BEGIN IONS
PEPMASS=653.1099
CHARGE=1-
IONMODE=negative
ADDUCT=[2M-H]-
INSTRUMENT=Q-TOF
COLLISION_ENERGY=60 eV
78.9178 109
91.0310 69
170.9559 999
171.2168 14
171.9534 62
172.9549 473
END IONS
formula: C13H18BrN3O2
diagnostic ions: 78.9178 = bromide
smiles: CC1(C)CC(NC(=O)Nc2ccncc2Br)CCO1
name: 1-(3-bromopyridin-4-yl)-3-(2,2-dimethyloxan-4-yl)urea
